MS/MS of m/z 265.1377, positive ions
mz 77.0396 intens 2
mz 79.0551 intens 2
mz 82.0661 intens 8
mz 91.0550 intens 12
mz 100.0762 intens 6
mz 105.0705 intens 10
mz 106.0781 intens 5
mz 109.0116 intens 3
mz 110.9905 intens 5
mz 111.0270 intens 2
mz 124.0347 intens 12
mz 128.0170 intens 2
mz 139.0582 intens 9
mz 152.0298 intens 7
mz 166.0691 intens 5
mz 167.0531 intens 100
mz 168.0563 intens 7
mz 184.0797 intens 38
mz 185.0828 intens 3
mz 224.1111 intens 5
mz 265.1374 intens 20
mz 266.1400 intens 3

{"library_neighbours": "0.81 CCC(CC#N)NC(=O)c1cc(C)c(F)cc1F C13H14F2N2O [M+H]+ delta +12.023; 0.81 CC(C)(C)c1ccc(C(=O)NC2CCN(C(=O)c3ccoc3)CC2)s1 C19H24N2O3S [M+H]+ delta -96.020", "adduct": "[M+H]+", "neutral_mass": "264.1296", "formula": "C14H20N2OS", "smiles": "CCC(CC#N)NC(=O)c1ccc(C(C)(C)C)s1", "instrument": "Bruker timsTOF Pro 2", "collision_energy": "stepped 20/40/60 eV", "ccs": "167.8"}
